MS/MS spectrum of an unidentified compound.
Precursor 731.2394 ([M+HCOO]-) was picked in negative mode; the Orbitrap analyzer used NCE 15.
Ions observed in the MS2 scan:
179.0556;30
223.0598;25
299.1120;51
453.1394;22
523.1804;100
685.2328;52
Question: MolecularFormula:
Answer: C31H42O17
Question: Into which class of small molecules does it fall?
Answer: Saccharolipids
Question: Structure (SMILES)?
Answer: CC=C1C(OC2OC(CO)C(O)C(O)C2O)OC=C(C(=O)OC)C1CC(=O)OCC1OC(OCCc2ccc(O)cc2)C(O)C(O)C1O
Question: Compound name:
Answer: Nuezhenide
